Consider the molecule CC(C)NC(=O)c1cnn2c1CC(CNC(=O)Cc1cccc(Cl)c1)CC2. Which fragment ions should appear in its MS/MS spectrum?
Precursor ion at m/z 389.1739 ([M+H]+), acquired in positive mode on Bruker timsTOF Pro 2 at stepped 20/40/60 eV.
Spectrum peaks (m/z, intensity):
125.017 / 7% | 133.077 / 3% | 161.072 / 22% | 244.053 / 7% | 304.122 / 4% | 312.091 / 13% | 330.102 / 100% | 389.176 / 13%
Ion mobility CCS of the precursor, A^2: 191.5
